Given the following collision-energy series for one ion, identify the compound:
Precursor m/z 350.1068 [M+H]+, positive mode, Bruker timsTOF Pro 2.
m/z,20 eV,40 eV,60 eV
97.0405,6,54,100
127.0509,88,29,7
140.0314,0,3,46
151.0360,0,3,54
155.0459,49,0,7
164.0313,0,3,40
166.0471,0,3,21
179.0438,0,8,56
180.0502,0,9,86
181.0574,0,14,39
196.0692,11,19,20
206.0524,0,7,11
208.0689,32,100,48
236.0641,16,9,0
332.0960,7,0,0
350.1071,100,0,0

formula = C15H13F2N5O3
smiles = Cc1noc(COCC(=O)Nc2cc(-c3cccc(F)c3F)n[nH]2)n1
name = N-[3-(2,3-difluorophenyl)-1H-pyrazol-5-yl]-2-[(3-methyl-1,2,4-oxadiazol-5-yl)methoxy]acetamide
